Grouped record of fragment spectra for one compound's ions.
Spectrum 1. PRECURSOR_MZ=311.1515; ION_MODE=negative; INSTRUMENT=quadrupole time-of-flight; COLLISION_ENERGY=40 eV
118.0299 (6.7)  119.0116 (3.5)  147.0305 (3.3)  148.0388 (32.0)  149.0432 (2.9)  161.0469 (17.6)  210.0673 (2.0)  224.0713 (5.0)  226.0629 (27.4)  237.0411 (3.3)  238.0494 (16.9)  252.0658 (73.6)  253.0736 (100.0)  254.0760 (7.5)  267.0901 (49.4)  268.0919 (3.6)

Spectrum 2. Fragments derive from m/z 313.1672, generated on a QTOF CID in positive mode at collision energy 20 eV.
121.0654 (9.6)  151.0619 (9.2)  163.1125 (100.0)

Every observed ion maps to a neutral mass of 312.1588 from 311.1515 as [M-H]-; 312.1599 from 313.1672 as [M+H]+.
Neutral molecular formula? C17H20N4O2
Major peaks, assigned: from the [M+H]+ precursor, 163.1125 C11H15O+, 151.0619 C6H7N4O+, 121.0654 C8H9O+
Connectivity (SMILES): COc1ccc(C(Nc2ncnc3onc(C)c23)C(C)C)cc1
